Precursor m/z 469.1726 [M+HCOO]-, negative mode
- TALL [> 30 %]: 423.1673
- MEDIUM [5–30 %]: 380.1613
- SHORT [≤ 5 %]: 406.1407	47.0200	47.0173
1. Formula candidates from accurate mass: C22H24N4O5 (-0.6 ppm), C23H25FN4OS (+2.6 ppm), C25H23F3N2O (-4.4 ppm), C20H29N2O6P (-4.5 ppm); 81 CHNOPSFCl formulas within 5 ppm
2. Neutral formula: C22H24N4O5
3. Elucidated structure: COc1ccc(C2C(C(=O)Nc3cccc(C(=O)NC(N)=O)c3)CCC(=O)N2C)cc1
4. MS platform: Orbitrap ID-X
5. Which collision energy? 15% (normalized)
